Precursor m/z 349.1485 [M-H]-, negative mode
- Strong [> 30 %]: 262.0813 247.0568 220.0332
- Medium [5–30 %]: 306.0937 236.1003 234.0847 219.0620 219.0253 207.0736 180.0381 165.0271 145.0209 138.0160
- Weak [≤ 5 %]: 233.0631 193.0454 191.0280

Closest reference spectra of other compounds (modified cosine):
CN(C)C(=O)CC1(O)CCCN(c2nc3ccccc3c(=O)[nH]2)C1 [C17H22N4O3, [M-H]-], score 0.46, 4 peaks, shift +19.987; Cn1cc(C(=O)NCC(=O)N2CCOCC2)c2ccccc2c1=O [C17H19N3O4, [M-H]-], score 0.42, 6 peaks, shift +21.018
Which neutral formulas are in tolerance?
C10H20F2N10S (-1.0 ppm), C17H20F2N4O2 (+1.0 ppm), C16H24F2O6 (+4.8 ppm), C14H26F4O3S (+5.4 ppm), C15H22N6O2S (+9.4 ppm); 60 CHNOPSFCl formulas within 10 ppm
Formula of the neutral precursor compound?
C17H20F2N4O2
Calc. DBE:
9
Detected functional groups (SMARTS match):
amide, benzene ring, morpholine, aryl fluoride
Deduced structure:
c1(F)cc2ncc(NC(C(=O)N3CCOCC3)C(C)C)nc2cc1F
Instrument:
Bruker timsTOF Pro 2
Energy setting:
40 eV
Collision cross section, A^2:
179.3
